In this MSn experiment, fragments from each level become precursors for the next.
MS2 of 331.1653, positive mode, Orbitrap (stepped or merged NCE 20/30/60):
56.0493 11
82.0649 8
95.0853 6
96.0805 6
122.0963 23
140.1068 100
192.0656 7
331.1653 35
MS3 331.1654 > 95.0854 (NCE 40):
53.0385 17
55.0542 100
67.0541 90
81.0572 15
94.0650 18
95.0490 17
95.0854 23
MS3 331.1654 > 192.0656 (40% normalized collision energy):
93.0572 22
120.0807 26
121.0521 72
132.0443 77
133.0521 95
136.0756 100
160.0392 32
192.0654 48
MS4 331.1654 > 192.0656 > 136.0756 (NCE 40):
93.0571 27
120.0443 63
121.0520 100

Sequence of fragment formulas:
C18H23N2O4+ -(C11H12N2O4)-> C7H11+
C18H23N2O4+ -(C8H13NO)-> C10H10NO3+ -(C2O2)-> C8H10NO+
1. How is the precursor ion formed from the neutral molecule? [M+H]+
2. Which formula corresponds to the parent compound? C18H22N2O4
3. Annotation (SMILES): COC(=O)c1cc2cc(NC(=O)CCC3CCNCC3)ccc2o1
